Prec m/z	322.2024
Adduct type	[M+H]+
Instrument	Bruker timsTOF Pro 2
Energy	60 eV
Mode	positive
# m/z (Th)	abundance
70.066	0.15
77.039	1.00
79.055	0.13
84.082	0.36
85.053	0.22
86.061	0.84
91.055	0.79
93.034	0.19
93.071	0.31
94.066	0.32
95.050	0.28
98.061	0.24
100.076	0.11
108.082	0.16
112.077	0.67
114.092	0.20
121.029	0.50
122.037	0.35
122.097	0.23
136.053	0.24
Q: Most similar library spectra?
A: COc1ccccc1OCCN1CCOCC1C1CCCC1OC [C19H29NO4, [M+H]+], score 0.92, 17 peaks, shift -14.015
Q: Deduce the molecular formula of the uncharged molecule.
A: C18H27NO4
Q: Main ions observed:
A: 91.055 C7H7+, 86.061 C4H8NO+, 77.039 C6H5+
Q: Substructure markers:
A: 77.039 = phenyl
Q: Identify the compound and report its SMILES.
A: COc1ccccc1OCCN1CCOCC1C1CCCC1O
